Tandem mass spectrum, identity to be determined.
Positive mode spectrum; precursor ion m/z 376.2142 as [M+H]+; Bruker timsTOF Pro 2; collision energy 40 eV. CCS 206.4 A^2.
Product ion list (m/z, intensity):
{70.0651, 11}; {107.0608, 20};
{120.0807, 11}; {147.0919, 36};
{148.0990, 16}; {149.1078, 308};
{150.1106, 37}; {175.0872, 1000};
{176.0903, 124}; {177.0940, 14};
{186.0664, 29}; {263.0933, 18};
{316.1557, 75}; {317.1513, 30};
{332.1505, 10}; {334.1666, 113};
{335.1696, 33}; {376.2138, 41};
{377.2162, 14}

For [M+H]+ the neutral molecule weighs 376.2142 - 1.0073 = 375.2069.
The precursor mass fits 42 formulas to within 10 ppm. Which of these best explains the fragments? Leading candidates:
C14H27ClFN9 +1.9 ppm, 81%
C22H25N5O +2.7 ppm, 86%
C12H31FN5O5P +6.0 ppm, 82%
C16H30ClN5O3 +8.5 ppm, 83%
C15H30N5O4P +9.0 ppm, 83%
C22H25N5O explains the most fragment signal, so it is taken as the formula (+2.7 ppm, 13 rings plus double bonds).
With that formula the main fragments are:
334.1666 C19H20N5O+, loss of propene (C3H6)
316.1557 C19H18N5+, loss of C3H8O
175.0872 C10H11N2O+, loss of C12H15N3
149.1078 C9H13N2+, loss of C13H13N3O
147.0919 C9H11N2+, loss of C13H15N3O
Explained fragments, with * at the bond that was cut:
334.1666 *n1nc(-c2ccccc2)cc1NC(=O)c1ccc(N2CCCC2)nc1
175.0872 *C(=O)c1ccc(N2CCCC2)nc1
149.1078 *c1ccc(N2CCCC2)nc1
147.0919 *c1ccc(N2CCCC2)nc1
The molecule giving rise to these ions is CC(C)n1nc(-c2ccccc2)cc1NC(=O)c1ccc(N2CCCC2)nc1 (C22H25N5O).
